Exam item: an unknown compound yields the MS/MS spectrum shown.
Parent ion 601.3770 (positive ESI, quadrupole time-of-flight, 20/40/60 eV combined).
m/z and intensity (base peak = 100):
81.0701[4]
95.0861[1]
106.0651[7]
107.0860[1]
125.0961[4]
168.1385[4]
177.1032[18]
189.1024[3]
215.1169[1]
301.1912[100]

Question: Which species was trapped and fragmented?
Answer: [2M+H]+
Question: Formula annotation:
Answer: C18H24N2O2
Question: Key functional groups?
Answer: lactam, secondary amine, benzene ring
Question: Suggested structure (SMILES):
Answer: O=C1C(NC2CCCC3OCCC23)CCN1c1ccccc1
Question: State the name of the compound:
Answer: 3-[(octahydro-1-benzofuran-4-yl)amino]-1-phenylpyrrolidin-2-one
